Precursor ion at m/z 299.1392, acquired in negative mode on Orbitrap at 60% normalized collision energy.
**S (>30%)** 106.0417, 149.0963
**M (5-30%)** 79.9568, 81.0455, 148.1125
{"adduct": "[M-H]-", "formula": "C17H20N2O3", "fragments": "149.0963 C10H13O-; 148.1125 C10H14N-; 106.0417 C7H6O-; 81.0455 C4H5N2-", "smiles": "CCCCc1ccc(OCC(=O)NN=Cc2ccco2)cc1"}
